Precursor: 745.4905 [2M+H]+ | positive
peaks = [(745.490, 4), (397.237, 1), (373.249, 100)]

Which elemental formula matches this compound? C22H32N2O3. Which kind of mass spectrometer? Bruker timsTOF Pro 2. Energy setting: 20 eV. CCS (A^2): 276.8.
